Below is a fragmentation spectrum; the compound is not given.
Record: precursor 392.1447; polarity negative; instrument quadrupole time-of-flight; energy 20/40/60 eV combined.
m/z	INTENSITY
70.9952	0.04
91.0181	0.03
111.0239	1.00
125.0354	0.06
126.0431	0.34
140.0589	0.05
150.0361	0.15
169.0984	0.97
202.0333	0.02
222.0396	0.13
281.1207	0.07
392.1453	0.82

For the [M-H]- case the neutral comes to 392.1447 + 1.0073 = 393.1520 Da.
Accurate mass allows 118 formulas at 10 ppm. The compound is C19H24FN3O3S (-0.7 ppm, 9 rings plus double bonds).
Fragment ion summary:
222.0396 C11H9FNOS-, loss of C8H14N2O2
169.0984 C8H13N2O2-, loss of C11H10FNOS
140.0589 C6H8N2O2-, loss of C13H15FNOS
126.0431 C5H6N2O2-, loss of C14H17FNOS
125.0354 C5H5N2O2-, loss of C14H18FNOS
Matched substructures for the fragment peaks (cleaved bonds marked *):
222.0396 *c1sc(COc2ccc(F)cc2)nc1C
169.0984 *C(=O)NC(CC)(C(N)=O)C(C)C
140.0589 *C(=O)NC(*)(C(N)=O)C(C)C
126.0431 *C(=O)NC(*)(CC)C(N)=O
Output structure CCC(NC(=O)c1sc(COc2ccc(F)cc2)nc1C)(C(N)=O)C(C)C, formula C19H24FN3O3S.
